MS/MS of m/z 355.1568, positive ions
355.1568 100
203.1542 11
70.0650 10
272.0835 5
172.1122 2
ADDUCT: [M+H]+
NEUTRAL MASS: 354.1499
FORMULA: C21H23ClN2O
NAME: 5-[(4-chlorophenyl)acetyl]-2,8-dimethyl-2,3,4,4a,5,9b-hexahydro-1H-pyrido[4,3-b]indole
SMILES: Cc1ccc2c(c1)C1CN(C)CCC1N2C(=O)Cc1ccc(Cl)cc1
INSTRUMENT: Orbitrap ID-X
COLLISION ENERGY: NCE 20%
